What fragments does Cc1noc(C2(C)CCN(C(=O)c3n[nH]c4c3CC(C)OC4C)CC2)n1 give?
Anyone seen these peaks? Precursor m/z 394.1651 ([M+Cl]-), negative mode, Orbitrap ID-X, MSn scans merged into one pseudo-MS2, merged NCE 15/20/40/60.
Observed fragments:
big peaks (> 30 %) | 61.9879,107.0612,314.1621,358.1886
